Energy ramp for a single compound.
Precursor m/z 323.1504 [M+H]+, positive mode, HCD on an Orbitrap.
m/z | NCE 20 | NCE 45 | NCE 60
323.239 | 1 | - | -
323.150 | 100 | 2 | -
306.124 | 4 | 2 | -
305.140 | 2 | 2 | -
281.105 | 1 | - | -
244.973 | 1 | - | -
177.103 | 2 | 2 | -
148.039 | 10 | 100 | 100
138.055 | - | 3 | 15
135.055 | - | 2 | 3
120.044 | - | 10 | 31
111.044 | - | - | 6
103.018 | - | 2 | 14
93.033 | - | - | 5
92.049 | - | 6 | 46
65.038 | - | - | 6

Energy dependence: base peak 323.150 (C18H19N4O2+) at low CE -> 148.039 (C8H6NO2+) at high CE.
Fragments: 148.039 C8H6NO2+; 120.044 C7H6NO+; 103.018 C7H3O+; 92.049 C6H6N+
Formula: C18H18N4O2
Class: Benzimidazoles
Smiles: CCCn1c(NC(=O)c2cccc(C(N)=O)c2)nc2ccccc21
Name: Takinib
